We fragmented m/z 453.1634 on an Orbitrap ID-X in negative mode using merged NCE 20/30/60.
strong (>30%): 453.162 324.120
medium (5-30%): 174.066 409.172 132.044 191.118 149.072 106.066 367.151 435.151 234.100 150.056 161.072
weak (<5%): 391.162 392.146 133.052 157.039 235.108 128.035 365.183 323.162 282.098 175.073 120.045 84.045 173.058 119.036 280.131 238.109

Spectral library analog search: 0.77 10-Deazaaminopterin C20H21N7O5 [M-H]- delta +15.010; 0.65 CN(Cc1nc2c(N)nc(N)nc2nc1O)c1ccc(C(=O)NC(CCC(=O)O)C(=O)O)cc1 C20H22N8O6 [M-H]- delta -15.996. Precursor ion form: [M-H]-. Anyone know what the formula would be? C20H22N8O5. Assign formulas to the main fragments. 435.151 C20H19N8O4-; 409.172 C19H21N8O3-; 191.118 C11H15N2O-; 174.066 C7H6N6-; 161.072 C9H9N2O-; 150.056 C8H8NO2-; 149.072 C8H9N2O-; 106.066 C7H8N-. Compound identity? methotrexate. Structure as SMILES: CN(Cc1cnc2nc(N)nc(N)c2n1)c1ccc(C(=O)NC(CCC(=O)O)C(=O)O)cc1.
